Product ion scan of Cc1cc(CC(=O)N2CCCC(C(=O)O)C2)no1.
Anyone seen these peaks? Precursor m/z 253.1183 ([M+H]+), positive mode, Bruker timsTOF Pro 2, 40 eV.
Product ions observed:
112.076 Th / 1000 <C6H10NO+>; 84.081 Th / 885 <C5H10N+>; 96.045 Th / 594 <C5H6NO+>; 124.040 Th / 310 <C6H6NO2+>; 130.087 Th / 128 <C6H12NO2+>; 82.066 Th / 21 <C5H8N+>
Ion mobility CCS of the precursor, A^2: 151.2
